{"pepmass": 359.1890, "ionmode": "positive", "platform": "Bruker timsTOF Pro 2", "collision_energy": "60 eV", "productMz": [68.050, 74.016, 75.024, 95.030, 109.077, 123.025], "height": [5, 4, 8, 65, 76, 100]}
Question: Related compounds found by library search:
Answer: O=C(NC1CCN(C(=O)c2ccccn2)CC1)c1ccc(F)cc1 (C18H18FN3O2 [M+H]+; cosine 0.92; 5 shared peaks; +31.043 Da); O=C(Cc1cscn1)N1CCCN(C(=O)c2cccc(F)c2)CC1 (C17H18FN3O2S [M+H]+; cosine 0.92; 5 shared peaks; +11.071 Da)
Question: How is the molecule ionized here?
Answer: [M+H]+
Question: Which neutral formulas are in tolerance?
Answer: C10H26N6O8 (+1.4 ppm), C19H23FN4O2 (+3.4 ppm), C16H33ClFO3P (-6.3 ppm), C14H21F3N8 (-6.7 ppm), C16H29F3O3S (+7.7 ppm); 58 CHNOPSFCl formulas within 10 ppm
Question: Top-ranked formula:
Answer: C19H23FN4O2
Question: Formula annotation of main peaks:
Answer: 123.025 C7H4FO+, 109.077 C6H9N2+, 95.030 C6H4F+
Question: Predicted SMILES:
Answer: c1(C)[nH]nc(C)c1CC(=O)N1CCCN(C(=O)c2ccc(F)cc2)CC1
